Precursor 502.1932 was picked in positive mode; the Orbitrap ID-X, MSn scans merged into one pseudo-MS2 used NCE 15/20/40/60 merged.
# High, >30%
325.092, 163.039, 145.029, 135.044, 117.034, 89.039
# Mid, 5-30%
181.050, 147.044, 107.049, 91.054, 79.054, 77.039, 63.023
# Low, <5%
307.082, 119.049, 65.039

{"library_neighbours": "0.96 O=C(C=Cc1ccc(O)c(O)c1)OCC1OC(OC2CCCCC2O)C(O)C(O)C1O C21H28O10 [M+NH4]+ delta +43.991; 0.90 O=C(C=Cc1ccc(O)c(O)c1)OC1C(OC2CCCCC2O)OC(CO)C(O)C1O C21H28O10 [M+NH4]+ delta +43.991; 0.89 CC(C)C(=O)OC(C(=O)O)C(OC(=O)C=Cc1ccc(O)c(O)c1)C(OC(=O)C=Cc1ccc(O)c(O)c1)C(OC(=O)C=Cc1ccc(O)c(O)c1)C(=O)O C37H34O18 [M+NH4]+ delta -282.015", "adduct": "[M+NH4]+", "neutral_mass": "484.1581", "formula": "C22H28O12", "class": "Cinnamic acids and derivatives / Hydroxycinnamic acids and derivatives", "smiles": "C1(OCC(C)C2(O)COC(=O)C2)OC(COC(=O)C=Cc2ccc(O)c(O)c2)C(O)C(O)C1O"}
